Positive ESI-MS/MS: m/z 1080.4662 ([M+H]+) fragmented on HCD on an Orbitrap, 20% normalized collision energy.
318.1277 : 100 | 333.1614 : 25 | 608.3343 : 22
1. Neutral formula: C57H70ClN7O10S
2. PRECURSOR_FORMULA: C57H71ClN7O10S+
3. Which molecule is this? MZP-55
4. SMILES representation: CC(=O)N1c2ccc(-c3ccc(C(=O)NCCOCCOCCOCCOCC(=O)NC(C(=O)N4CC(O)CC4C(=O)NCc4ccc(-c5scnc5C)cc4)C(C)(C)C)cc3)cc2C(Nc2ccc(Cl)cc2)CC1C
